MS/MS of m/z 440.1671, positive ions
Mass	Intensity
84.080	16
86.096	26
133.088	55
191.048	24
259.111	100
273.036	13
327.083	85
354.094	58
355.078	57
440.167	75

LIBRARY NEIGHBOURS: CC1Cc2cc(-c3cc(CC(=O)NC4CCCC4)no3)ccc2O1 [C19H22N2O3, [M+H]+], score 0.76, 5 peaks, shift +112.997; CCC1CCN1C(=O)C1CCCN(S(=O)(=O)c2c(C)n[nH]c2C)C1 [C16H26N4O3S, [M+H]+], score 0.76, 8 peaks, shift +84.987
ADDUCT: [M+H]+
CANDIDATE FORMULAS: C20H29N3O4S2 (-0.3 ppm), C19H27FN5O2PS (-2.0 ppm), C18H34NO5PS2 (-4.0 ppm), C17H28Cl2F5N3 (+4.1 ppm), C24H21N7S (+4.3 ppm); 96 CHNOPSFCl formulas within 5 ppm
FORMULA: C20H29N3O4S2
FRAGMENTS: 355.078 C15H19N2O4S2+; 354.094 C15H20N3O3S2+; 327.083 C14H19N2O3S2+; 259.111 C11H19N2O3S+; 133.088 C9H11N+
SMILES: O=C(NC1CCCC1)C1CCN(S(=O)(=O)c2cc(C(=O)N3CCCC3)cs2)CC1
NAME: N-CYCLOPENTYL-1-{[4-(PYRROLIDINE-1-CARBONYL)THIOPHEN-2-YL]SULFONYL}PIPERIDINE-4-CARBOXAMIDE
INSTRUMENT: Orbitrap ID-X
COLLISION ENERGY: NCE 30%
